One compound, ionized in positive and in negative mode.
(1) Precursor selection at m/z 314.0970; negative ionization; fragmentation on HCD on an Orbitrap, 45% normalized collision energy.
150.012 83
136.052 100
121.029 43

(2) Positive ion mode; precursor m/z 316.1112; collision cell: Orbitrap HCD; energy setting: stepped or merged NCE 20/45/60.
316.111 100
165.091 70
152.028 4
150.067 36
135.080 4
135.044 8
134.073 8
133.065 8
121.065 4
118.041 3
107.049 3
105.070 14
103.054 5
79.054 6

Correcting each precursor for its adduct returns 315.1043 from 314.0970 as [M-H]-; 315.1039 from 316.1112 as [M+H]+.
- What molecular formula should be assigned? C16H17N3O2S
- SMILES: C(Cc1ccc(OC)c(OC)c1)Nc1ncnc2sccc12
- Library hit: N-[2-(3,4-dimethoxyphenyl)ethyl]thieno[2,3-d]pyrimidin-4-amine
